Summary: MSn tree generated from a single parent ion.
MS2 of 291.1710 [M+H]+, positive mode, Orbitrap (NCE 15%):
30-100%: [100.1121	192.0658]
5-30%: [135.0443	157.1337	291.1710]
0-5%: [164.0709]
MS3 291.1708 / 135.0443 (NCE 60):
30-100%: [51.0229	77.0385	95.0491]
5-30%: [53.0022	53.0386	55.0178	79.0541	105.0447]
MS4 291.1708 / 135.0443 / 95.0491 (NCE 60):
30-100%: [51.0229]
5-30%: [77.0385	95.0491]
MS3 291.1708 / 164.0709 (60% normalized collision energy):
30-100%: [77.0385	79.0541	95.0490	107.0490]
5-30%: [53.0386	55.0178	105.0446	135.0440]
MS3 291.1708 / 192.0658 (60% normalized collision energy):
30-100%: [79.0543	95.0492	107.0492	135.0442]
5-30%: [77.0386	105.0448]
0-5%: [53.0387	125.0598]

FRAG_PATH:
C16H23N2O3+, minus C8H16N2O gives C8H7O2+, minus C2O gives C6H7O+
C16H23N2O3+, minus C7H13NO gives C9H10NO2+
C16H23N2O3+, minus C6H13N gives C10H10NO3+
Formula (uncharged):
C16H22N2O3
Structure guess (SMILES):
Cc1ccc(O)c(C(=O)NCC(=O)NC2CCCCC2)c1
Which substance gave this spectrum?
N-cyclohexyl-2-[(2-hydroxy-5-methylphenyl)formamido]acetamide
